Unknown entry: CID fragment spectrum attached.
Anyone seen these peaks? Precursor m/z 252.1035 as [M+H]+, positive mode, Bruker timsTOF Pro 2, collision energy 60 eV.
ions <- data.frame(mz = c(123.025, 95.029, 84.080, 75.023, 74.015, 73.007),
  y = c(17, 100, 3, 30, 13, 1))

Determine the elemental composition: C13H14FNO3. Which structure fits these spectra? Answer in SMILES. O=C(O)C1CCCCN1C(=O)c1ccc(F)cc1.
